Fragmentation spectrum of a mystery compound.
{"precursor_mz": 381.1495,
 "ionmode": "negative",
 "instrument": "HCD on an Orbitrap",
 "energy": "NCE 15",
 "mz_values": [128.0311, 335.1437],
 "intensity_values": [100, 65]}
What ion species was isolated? [M+HCOO]-. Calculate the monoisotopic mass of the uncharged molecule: 336.1510. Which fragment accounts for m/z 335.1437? C15H17F2N6O-. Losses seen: CH2O2 (formic acid from the adduct) to 335.1437. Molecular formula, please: C15H18F2N6O. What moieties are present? urea, benzene ring, pyrimidine, aryl fluoride. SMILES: CN(C)c1ncc(NC(=O)Nc2cc(F)cc(F)c2)c(N(C)C)n1.
